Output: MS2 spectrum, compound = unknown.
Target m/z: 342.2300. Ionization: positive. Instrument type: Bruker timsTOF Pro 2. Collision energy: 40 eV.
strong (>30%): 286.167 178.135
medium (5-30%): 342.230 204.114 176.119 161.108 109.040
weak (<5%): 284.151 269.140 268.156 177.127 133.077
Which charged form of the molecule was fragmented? [M+H]+. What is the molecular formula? C19H27N5O. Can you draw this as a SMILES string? Cc1cc(C(=O)NCc2ccnc(N3CCCC3)c2)nn1C(C)(C)C. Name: 1-tert-butyl-5-methyl-N-{[2-(pyrrolidin-1-yl)pyridin-4-yl]methyl}-1H-pyrazole-3-carboxamide.
